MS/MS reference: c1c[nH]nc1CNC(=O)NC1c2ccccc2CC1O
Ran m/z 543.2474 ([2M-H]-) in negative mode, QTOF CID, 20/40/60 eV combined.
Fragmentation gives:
Product m/z	norm. int. (%)	annotation
96.057	10	C4H6N3-
122.034	6	C5H4N3O-
148.076	3	C9H10NO-
174.056	2	C10H8NO2-
253.111	11	C14H13N4O-
271.121	100	C14H15N4O2-
Ion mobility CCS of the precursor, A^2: 223.4
